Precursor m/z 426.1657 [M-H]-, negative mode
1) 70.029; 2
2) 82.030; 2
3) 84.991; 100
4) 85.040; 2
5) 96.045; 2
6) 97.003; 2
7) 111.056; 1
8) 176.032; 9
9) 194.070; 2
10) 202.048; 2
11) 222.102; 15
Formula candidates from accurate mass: C20H24F3N3O4 (+2.5 ppm), C21H25F4N3S (+5.7 ppm), C13H30ClN9OS2 (+6.2 ppm), C11H28ClF2N7O6 (-6.5 ppm), C12H30N9O2PS2 (+6.6 ppm); 148 CHNOPSFCl formulas within 10 ppm. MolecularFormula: C20H24F3N3O4. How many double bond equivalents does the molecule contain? 9. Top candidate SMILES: O=C(NCC1CCC2(CCC2)O1)NC1CCN(c2cccc(OC(F)(F)F)c2)C1=O. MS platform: Bruker timsTOF Pro 2. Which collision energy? 60 eV. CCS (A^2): 203.6.
